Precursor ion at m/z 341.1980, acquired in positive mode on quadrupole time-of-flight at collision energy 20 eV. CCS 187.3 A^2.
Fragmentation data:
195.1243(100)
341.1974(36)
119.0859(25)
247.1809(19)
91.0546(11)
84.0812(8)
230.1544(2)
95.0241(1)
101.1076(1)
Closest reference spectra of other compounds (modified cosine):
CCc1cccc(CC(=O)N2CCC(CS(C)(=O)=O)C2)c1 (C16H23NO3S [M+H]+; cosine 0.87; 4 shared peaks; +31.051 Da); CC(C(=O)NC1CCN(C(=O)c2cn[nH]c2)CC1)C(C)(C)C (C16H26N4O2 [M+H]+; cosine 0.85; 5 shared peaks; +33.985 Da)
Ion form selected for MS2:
[M+H]+
Anyone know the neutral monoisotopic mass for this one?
340.1899
What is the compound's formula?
C19H24N4O2
Annotated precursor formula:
C19H25N4O2+
What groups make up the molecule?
amide; benzene ring; piperidine; pyrazole
Report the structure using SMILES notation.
C(=O)(NC1CCN(C(=O)C(CC)c2ccccc2)CC1)c1cn[nH]c1
